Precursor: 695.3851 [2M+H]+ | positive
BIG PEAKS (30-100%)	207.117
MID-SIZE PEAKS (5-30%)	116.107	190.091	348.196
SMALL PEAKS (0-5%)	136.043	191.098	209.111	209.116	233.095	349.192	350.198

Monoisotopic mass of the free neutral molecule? 347.1879
Neutral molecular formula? C15H29N3O4S
Key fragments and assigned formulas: 190.091 C8H16NO2S+; 116.107 C6H14NO+
RDB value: 3
Annotated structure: CCCS(=O)(=O)N1CCC(NC(=O)NC2CCC(O)CC2)CC1
Which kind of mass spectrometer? Bruker timsTOF Pro 2
Energy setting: 40 eV
Collision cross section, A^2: 270.8
